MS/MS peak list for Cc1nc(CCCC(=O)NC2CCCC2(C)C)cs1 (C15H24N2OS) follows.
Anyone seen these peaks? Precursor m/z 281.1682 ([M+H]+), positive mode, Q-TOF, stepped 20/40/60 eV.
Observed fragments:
High:
168.049 [C8H10NOS+] 281.169 [C15H25N2OS+] 140.054 [C7H10NS+]
Mid:
112.022 [C5H6NS+] 167.065 [C8H11N2S+]
Low:
97.102 [C7H13+]
Collision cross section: 170.8
